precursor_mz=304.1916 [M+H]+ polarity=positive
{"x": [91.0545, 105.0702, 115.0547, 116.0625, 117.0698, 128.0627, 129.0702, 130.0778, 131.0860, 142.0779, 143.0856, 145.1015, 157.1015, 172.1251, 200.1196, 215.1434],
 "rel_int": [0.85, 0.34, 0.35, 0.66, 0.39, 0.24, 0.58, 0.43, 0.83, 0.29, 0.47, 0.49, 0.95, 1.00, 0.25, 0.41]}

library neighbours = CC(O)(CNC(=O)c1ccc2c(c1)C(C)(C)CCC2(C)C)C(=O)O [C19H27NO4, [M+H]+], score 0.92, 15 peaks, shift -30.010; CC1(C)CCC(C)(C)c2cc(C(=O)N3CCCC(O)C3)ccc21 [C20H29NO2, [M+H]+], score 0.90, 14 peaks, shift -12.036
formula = C18H25NO3
fragments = 172.1251 C13H16+, 157.1015 C12H13+, 145.1015 C11H13+, 143.0856 C11H11+, 131.0860 C10H11+, 130.0778 C10H10+, 129.0702 C10H9+, 116.0625 C9H8+
smiles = CC1(C)CCC(C)(C)c2cc(C(=O)NCCC(=O)O)ccc21
name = 3-[(5,5,8,8-tetramethyl-5,6,7,8-tetrahydronaphthalen-2-yl)formamido]propanoic acid
instrument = Bruker timsTOF Pro 2
collision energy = 60 eV
ccs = 181.4
